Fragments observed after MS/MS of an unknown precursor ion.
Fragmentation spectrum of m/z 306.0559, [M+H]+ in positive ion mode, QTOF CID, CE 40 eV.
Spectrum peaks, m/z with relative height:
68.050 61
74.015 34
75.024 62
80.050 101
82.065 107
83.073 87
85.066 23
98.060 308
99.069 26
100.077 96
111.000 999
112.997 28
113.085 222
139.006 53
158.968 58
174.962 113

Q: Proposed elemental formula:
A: C12H16ClNO4S
Q: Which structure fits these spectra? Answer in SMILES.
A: COC1CC(CO)N(S(=O)(=O)c2cccc(Cl)c2)C1
Q: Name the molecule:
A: [(2S,4S)-1-(3-chlorobenzenesulfonyl)-4-methoxypyrrolidin-2-yl]methanol
